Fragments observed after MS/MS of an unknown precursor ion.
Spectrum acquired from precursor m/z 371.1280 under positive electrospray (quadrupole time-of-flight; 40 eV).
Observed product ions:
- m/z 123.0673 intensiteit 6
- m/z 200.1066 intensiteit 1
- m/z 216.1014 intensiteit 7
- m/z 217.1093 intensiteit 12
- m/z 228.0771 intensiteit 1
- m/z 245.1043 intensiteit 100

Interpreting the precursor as [M+H]+ gives M = 371.1280 - 1.0073, i.e. 370.1207 Da.
Got 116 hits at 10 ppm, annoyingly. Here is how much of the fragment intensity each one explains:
C12H19ClN10S +1.0 ppm, 100%
C17H18N6O2S -1.3 ppm, 100%
C15H12F2N10 -2.0 ppm, 100%
C17H15F5N4 -2.6 ppm, 100%
C19H19ClN4O2 +2.9 ppm, 100%
Both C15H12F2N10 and C19H19ClN4O2 rationalize the MS/MS pattern to the same extent, and the correct formula is C19H19ClN4O2 (+2.9 ppm, RDBE 12).
Fragment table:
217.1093 C11H13N4O+, loss of C8H7ClO
123.0673 C5H7N4+, loss of C14H13ClO2
Give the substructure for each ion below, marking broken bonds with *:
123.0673 *Cc1cnc(N)nc1N
Formula C19H19ClN4O2 - structure COc1cc(Cc2cnc(N)nc2N)ccc1OCc1ccc(Cl)cc1.
